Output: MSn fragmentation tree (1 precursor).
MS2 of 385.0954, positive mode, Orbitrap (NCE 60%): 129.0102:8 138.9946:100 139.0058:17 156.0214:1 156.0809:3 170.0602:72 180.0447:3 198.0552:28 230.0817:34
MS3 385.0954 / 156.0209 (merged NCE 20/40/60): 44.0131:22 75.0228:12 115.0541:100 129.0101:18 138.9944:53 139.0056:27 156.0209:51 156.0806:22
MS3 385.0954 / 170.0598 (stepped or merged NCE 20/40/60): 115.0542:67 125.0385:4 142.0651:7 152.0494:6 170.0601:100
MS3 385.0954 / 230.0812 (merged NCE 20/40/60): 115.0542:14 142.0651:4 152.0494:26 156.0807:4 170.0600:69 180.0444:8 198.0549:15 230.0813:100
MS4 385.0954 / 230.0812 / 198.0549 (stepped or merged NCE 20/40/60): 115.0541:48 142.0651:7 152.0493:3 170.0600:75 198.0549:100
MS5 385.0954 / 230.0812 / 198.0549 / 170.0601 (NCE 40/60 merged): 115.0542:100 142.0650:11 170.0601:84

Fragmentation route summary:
C20H18ClN2O4+, minus C13H11NO3 gives C7H7ClNO+
C20H18ClN2O4+, minus C9H10ClNO3 gives C11H8NO+
C20H18ClN2O4+, minus C7H6ClNO gives C13H12NO3+, minus CH4O gives C12H8NO2+, minus CO gives C11H8NO+
Identify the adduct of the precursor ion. [M+H]+. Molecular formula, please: C20H17ClN2O4. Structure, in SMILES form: c1(CC(NC(=O)c2ccc(Cl)cc2)C(=O)OC)cc(=O)[nH]c2ccccc12. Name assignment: Rebamipide methyl ester.
